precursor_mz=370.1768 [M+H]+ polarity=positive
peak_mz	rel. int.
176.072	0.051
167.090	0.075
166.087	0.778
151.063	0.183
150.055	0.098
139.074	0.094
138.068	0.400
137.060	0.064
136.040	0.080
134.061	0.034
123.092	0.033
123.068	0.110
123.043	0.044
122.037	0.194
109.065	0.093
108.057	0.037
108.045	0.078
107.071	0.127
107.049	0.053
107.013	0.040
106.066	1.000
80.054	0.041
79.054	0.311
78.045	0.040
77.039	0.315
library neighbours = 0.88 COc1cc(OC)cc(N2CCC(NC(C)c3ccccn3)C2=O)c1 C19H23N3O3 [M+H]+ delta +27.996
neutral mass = 369.1689
formula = C20H23N3O4
fragments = 166.087 C9H12NO2+; 106.066 C7H8N+; 77.039 C6H5+
smiles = COc1cc(OC)cc(N2CC(C(=O)NCc3cccc(C)n3)CC2=O)c1
instrument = Bruker timsTOF Pro 2
collision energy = 60 eV
ccs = 182.9
